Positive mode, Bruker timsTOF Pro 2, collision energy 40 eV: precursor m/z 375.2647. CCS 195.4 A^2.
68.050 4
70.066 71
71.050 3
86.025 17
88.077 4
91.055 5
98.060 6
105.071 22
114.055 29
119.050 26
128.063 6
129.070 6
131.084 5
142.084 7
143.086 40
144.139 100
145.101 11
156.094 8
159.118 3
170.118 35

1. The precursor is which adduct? [M+H]+
2. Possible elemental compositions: C15H34N8OS (-0.5 ppm), C22H34N2O3 (+1.3 ppm), C20H39O4P (-3.1 ppm), C17H35ClN6O (+3.6 ppm), C22H34F4 (-6.0 ppm); 21 CHNOPSFCl formulas within 10 ppm
3. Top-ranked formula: C22H34N2O3
4. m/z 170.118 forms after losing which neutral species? C13H19NO
5. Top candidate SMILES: Cc1ccccc1C1(CNC(=O)N2CCC(OCC(C)C)C2)CCOCC1
6. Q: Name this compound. N-{[4-(2-methylphenyl)oxan-4-yl]methyl}-3-(2-methylpropoxy)pyrrolidine-1-carboxamide
